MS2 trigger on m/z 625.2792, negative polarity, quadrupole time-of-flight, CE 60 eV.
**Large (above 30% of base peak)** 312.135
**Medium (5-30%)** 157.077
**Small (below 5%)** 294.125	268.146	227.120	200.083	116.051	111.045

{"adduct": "[2M-H]-", "neutral_mass": "313.1426", "formula": "C17H19N3O3", "fragments": "312.135 C17H18N3O3-, 157.077 C10H9N2-", "groups": "carboxylic acid, amide, benzene ring, pyrazole", "smiles": "Cc1nn(-c2ccccc2)cc1C(=O)NC1CCC(C(=O)O)C1"}
